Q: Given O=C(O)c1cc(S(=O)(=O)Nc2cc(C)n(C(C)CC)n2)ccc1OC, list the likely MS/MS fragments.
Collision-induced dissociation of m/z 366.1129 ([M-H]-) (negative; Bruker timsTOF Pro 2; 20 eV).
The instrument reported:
{"ms2": [[292.112, 1.00, "C14H18N3O2S-"], [322.123, 0.73, "C15H20N3O3S-"], [141.002, 0.66, "C6H5O2S-"], [171.012, 0.31, "C7H7O3S-"], [216.081, 0.26, "C8H14N3O2S-"], [236.050, 0.26, "C10H10N3O2S-"], [152.120, 0.24, "C8H14N3-"], [266.060, 0.23, "C11H12N3O3S-"], [156.013, 0.20, "C6H6NO2S-"], [186.023, 0.08, "C7H8NO3S-"], [366.112, 0.07, "C16H20N3O5S-"], [228.151, 0.06], [215.073, 0.06], [258.162, 0.04], [294.127, 0.02, "C14H20N3O2S-"]]}
Collision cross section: 177.3
